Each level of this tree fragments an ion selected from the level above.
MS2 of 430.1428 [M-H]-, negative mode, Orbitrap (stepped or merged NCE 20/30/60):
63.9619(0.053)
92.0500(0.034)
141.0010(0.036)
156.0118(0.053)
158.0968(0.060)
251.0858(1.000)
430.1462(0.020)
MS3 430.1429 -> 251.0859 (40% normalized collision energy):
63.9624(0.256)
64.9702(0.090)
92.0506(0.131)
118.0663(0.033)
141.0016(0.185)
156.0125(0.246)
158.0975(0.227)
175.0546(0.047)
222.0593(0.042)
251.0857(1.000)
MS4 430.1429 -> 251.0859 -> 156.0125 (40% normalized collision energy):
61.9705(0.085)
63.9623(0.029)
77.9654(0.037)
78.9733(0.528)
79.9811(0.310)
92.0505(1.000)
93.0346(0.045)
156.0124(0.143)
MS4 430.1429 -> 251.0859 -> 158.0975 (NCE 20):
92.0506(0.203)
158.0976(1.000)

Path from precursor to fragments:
C21H24N3O5S- -(C9H9NO3)-> C12H15N2O2S- -(C6H9N)-> C6H6NO2S-
Elemental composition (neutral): C21H25N3O5S. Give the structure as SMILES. c1(S(=O)(=O)NC2CC3CC2CN3C(=O)Nc2cc(OC)cc(OC)c2)ccccc1.
